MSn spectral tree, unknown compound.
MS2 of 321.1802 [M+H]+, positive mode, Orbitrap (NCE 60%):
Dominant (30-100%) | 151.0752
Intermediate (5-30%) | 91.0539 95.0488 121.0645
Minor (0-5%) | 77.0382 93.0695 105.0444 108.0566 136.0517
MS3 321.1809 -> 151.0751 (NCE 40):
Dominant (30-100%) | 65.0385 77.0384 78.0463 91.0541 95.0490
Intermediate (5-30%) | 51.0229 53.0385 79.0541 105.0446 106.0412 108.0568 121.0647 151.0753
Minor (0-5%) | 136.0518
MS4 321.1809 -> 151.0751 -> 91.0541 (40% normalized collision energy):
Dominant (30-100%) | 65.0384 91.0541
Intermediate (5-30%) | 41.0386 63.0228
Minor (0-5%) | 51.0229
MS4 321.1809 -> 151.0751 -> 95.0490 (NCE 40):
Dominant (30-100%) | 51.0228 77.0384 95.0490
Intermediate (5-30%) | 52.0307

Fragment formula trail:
C17H25N2O4+ -(C8H14N2O2)-> C9H11O2+ -(C2H4O2)-> C7H7+
C17H25N2O4+ -(C8H14N2O2)-> C9H11O2+ -(C3H4O)-> C6H7O+
Q: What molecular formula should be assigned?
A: C17H24N2O4
Q: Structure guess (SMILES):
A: COc1cc(CN2CCOC(C(=O)NC3CC3)C2)cc(OC)c1
